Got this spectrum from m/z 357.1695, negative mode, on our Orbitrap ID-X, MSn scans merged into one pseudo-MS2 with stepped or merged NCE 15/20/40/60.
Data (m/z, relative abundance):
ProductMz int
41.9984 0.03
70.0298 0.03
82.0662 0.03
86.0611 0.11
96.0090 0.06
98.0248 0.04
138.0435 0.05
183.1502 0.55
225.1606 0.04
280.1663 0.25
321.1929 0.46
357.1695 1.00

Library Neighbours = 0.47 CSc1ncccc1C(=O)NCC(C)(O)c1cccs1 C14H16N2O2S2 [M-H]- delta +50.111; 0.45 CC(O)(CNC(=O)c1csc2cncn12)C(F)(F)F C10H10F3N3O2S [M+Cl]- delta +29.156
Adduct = [M+Cl]-
Candidate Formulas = C16H26N4O3 (-1.2 ppm), C11H27ClN8O (+1.4 ppm), C9H26N10OS (-3.3 ppm), C9H23FN10O2 (+3.6 ppm), C16H29ClF2N2 (+4.2 ppm); 10 CHNOPSFCl formulas within 5 ppm
Formula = C16H26N4O3
Precursor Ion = C16H26ClN4O3-
Fragments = 321.1929 C16H25N4O3-, 280.1663 C14H22N3O3-, 183.1502 C10H19N2O-
Neutral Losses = ClH (hydrogen chloride) to 321.1929
Diagnostic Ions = 41.9984 = cyanate
Smiles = Cc1noc(C)c1NC(=O)N1CCCC(CNC(=O)C(C)C)C1
